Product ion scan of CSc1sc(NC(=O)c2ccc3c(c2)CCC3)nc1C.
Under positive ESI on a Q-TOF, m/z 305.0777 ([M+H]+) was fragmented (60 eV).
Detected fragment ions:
115.0547 1.000 [C9H7+]
117.0702 0.651 [C9H9+]
91.0545 0.514 [C7H7+]
145.0652 0.277 [C10H9O+]
Collision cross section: 174.6
